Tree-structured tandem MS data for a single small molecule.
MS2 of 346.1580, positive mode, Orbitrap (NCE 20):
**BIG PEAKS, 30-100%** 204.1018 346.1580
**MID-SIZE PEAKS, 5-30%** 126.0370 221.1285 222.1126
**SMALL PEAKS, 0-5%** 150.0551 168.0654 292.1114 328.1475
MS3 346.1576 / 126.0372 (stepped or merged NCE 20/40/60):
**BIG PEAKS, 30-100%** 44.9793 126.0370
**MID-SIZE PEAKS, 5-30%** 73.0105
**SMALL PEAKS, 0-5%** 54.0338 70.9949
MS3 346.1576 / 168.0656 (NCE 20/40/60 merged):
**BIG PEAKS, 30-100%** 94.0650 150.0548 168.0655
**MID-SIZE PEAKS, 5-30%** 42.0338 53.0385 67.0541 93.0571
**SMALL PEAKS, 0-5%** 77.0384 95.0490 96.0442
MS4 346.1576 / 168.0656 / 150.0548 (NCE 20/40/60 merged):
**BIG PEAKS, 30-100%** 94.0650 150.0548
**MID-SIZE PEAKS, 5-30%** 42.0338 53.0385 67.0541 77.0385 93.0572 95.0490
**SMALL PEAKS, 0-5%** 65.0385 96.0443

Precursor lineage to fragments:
C18H24N3O2S+, minus C12H16N2O2 gives C6H8NS+
1. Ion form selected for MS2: [M+H]+
2. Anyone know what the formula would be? C18H23N3O2S
3. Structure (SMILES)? Cc1nc(CCNC(=O)c2c(C)cc(C)n(CC3CC3)c2=O)cs1
